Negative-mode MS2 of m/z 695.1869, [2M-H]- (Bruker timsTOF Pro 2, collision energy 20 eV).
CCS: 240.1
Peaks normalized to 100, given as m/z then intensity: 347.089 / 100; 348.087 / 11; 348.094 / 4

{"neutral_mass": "348.0955", "formula": "C14H18F2N2O4S"}
